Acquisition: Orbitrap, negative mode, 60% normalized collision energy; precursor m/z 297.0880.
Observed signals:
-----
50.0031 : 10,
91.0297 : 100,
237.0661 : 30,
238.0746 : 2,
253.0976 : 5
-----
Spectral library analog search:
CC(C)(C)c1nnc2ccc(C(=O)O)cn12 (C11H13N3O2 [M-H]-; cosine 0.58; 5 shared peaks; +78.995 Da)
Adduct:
[M-H]-
Neutral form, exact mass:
298.0954
Molecular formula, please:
C16H14N2O4
Peak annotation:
253.0976 C15H13N2O2-, 237.0661 C14H9N2O2-
Ontology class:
Benzopyrans / 1-benzopyrans
SMILES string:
CC(C)c1ccc2oc3nc(N)c(C(=O)O)cc3c(=O)c2c1
Which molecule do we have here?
amlexanox
